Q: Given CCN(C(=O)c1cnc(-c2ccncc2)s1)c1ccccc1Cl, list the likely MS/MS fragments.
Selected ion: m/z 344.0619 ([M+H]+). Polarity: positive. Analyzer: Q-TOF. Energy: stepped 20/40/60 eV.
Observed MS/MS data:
# > 30 %
344.0625 [C17H15ClN3OS+],105.0451
# 5–30 %
316.0309 [C15H11ClN3OS+],280.0542 [C15H10N3OS+],163.0326 [C8H7N2S+],162.0255 [C8H6N2S+],123.0141
# ≤ 5 %
266.0749 [C15H12N3S+],188.0281 [C9H6N3S+],177.0609,154.0421 [C8H9ClN+],126.0109 [C6H5ClN+]
Ion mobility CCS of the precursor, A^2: 183.2
